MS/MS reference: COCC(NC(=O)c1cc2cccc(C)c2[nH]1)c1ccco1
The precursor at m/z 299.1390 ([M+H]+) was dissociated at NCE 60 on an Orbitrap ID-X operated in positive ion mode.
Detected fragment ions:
65.038 [724][C5H5+] 67.054 [887][C5H7+] 79.054 [275][C6H7+] 82.041 [176][C5H6O+] 95.049 [1000][C6H7O+] 97.064 [361][C6H9O+] 103.054 [350] 158.060 [660][C10H8NO+]
